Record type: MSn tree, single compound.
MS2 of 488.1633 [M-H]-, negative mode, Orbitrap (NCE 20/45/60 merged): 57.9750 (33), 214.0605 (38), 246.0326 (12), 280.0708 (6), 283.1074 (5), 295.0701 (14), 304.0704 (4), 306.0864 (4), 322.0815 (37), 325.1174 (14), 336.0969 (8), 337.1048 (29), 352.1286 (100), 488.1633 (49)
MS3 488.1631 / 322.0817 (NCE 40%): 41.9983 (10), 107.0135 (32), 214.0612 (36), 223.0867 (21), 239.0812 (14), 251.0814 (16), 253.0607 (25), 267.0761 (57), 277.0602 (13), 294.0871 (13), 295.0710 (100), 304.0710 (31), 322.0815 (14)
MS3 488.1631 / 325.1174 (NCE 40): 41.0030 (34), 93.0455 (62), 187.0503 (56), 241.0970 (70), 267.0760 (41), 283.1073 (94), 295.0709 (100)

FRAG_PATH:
C27H26N3O4S-, minus C10H14S gives C17H12N3O4-
1. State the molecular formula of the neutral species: C27H27N3O4S
2. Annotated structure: COc1ccc(C2C3=C(CCCC3=O)Nc3[nH]c(SCc4ccc(C)cc4)nc(=O)c32)cc1OC
